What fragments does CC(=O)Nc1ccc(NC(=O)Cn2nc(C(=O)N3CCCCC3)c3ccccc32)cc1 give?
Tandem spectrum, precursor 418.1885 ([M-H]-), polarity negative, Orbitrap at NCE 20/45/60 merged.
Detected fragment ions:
102.0345 11 (C7H4N-), 117.0454 5 (C7H5N2-)
129.0455 11 (C8H5N2-), 130.0534 7 (C8H6N2-)
133.0402 26 (C7H5N2O-), 147.0560 22 (C8H7N2O-)
149.0717 5 (C8H9N2O-), 157.0407 3 (C9H5N2O-)
175.0509 100 (C9H7N2O2-), 228.1135 20 (C13H14N3O-)
242.1296 4 (C14H16N3O-), 418.1879 78 (C23H24N5O3-)
